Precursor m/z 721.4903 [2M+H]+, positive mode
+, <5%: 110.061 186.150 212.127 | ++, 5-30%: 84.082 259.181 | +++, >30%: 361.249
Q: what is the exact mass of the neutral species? 360.2413. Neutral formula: C21H32N2O3. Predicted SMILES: Cc1cccc(C)c1CCNC(=O)N1CCC(OCC2CCCO2)CC1. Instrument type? Bruker timsTOF Pro 2. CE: 40 eV. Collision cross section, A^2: 279.5.
